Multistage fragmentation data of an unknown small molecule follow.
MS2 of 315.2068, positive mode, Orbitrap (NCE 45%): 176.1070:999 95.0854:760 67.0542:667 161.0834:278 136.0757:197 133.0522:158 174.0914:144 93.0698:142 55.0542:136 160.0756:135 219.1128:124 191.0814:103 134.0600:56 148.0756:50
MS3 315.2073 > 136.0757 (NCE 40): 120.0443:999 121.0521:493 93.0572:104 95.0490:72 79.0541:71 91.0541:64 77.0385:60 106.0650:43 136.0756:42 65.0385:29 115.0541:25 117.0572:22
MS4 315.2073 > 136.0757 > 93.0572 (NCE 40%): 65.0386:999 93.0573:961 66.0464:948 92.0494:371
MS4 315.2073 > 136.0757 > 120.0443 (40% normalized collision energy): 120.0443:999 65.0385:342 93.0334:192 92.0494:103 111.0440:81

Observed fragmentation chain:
C19H27N2O2+ -(C11H17NO)-> C8H10NO+ -(C2H3O)-> C6H7N+
C19H27N2O2+ -(C11H17NO)-> C8H10NO+ -(CH4)-> C7H6NO+
What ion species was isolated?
[M+H]+
Best-fit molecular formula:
C19H26N2O2
Structure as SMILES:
COc1ccccc1N1CCC(NC(=O)C(C2CC2)C2CC2)C1
